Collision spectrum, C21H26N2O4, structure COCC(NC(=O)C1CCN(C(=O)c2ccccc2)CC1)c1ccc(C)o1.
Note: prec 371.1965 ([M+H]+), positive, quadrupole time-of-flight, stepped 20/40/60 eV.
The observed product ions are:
**+++ [>30%]** 109.066 [C7H9O+], 139.076 [C8H11O2+]
**++ [5-30%]** 77.039 [C6H5+], 79.055 [C6H7+], 97.066 [C6H9O+], 105.034 [C7H5O+], 111.081 [C7H11O+], 216.103 [C13H14NO2+], 233.129 [C13H17N2O2+], 289.156 [C16H21N2O3+]
**+ [<5%]** 81.070 [C6H9+], 107.050 [C7H7O+], 188.108 [C12H14NO+]
CCS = 190.5
